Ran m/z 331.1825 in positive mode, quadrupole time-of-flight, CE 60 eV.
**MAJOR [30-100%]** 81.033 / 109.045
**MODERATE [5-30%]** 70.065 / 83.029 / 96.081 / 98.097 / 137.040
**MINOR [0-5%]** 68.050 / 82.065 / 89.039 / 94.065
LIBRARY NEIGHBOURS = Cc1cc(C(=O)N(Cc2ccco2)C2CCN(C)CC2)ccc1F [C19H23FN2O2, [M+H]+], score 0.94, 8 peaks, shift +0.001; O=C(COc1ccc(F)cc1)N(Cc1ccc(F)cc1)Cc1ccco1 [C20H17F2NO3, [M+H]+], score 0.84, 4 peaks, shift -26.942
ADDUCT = [M+H]+
FORMULA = C19H23FN2O2
FRAGMENTS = 137.040 C8H6FO+; 109.045 C7H6F+; 81.033 C5H5O+
DIAGNOSTIC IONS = 109.045 = fluorobenzyl
SMILES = C1(N(Cc2ccco2)C(=O)c2cc(F)ccc2C)CCN(C)CC1
